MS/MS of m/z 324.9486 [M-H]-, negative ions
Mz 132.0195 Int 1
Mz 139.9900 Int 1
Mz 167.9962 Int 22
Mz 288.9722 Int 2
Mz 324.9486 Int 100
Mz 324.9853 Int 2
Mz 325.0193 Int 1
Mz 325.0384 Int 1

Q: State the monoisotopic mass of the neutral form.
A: 325.9570
Q: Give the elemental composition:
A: C11H8BrClN4O
Q: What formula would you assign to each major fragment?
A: 167.9962 C6H3ClN3O-
Q: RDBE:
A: 9
Q: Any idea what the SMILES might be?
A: n1c(Cl)cccc1NNC(=O)c1cncc(Br)c1
Q: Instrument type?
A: Orbitrap ID-X
Q: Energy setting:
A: NCE 20%
